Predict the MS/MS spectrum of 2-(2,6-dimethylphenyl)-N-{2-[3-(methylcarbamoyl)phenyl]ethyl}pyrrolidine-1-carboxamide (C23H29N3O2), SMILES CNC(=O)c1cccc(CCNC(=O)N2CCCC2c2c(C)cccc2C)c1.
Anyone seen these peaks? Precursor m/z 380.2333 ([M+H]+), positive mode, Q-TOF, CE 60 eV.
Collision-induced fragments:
# mid [5-30%]
117.0700 [C9H9+]; 118.0664 [C8H8N+]; 141.0705 [C11H9+]
# high [30-100%]
70.0657 [C4H8N+]; 91.0547 [C7H7+]; 103.0546 [C8H7+]; 105.0704 [C8H9+]; 119.0861 [C9H11+]; 129.0705 [C10H9+]; 131.0497 [C9H7O+]; 131.0863 [C10H11+]; 142.0783 [C11H10+]; 144.0940 [C11H12+]; 148.0758 [C9H10NO+]; 157.1020 [C12H13+]; 159.1175 [C12H15+]; 162.0920 [C10H12NO+]; 174.0560 [C10H8NO2+]
